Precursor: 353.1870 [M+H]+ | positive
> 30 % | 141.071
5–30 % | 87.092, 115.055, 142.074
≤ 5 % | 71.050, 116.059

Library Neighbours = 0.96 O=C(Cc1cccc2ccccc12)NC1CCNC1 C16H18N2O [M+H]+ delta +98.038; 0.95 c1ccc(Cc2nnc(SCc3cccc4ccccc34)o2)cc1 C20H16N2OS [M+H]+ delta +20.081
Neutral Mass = 352.1787
Candidate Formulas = C21H24N2O3 (+2.9 ppm), C13H25F5N2O3 (+3.4 ppm), C15H26F2N2O5 (-3.6 ppm); 48 CHNOPSFCl formulas within 10 ppm
Formula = C21H24N2O3
Fragments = 141.071 C11H9+, 87.092 C4H11N2+, 71.050 C4H7O+
Smiles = O=C(Cc1cccc2ccccc12)N1CCN(C(=O)C2CCCO2)CC1
Instrument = Bruker timsTOF Pro 2
Collision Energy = 60 eV
Ccs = 182.2
